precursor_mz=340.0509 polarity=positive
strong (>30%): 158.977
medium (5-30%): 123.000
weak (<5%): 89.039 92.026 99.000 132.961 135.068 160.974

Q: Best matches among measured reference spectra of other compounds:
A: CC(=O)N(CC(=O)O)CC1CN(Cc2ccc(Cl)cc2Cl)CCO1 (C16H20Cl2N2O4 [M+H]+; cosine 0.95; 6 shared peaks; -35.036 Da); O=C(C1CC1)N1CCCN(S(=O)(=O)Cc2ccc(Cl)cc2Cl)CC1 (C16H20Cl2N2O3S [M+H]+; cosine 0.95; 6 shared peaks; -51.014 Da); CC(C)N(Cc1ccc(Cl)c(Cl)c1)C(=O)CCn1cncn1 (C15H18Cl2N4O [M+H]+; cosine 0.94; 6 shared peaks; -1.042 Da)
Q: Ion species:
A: [M+H]+
Q: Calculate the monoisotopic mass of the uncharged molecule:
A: 339.0429
Q: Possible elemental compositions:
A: C17H10ClF4N (-0.5 ppm), C16H15Cl2NO3 (+2.1 ppm), C9H17ClF3N3OS2 (-5.1 ppm); 106 CHNOPSFCl formulas within 10 ppm
Q: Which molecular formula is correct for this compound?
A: C16H15Cl2NO3
Q: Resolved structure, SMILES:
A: O=C(NCCO)c1ccc(OCc2ccc(Cl)c(Cl)c2)cc1
Q: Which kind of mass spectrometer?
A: Bruker timsTOF Pro 2
Q: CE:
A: 60 eV
Q: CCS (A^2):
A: 186.7
